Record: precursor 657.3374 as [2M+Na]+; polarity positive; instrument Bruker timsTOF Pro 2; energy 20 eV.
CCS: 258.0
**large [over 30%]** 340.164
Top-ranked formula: C17H23N3O3. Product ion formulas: 340.164 C17H23N3NaO3+.
